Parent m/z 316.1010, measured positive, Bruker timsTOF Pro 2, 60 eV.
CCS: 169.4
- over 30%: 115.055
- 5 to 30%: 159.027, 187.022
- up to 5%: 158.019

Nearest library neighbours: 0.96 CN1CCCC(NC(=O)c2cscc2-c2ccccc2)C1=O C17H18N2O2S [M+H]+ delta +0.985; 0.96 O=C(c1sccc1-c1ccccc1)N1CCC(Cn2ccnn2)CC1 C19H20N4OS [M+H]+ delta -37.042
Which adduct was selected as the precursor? [M+H]+
Neutral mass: 315.0929
Candidate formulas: C17H17NO3S (+2.6 ppm), C12H24Cl2NO2P (+4.9 ppm), C10H17F3N3O3P (-7.1 ppm), C12H21ClF2NO2P (-9.3 ppm); 48 CHNOPSFCl formulas within 10 ppm
Based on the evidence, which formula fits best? C17H17NO3S
Major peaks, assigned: 187.022 C11H7OS+, 159.027 C10H7S+
Predicted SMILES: CC1(C(=O)O)CCN(C(=O)c2sccc2-c2ccccc2)C1
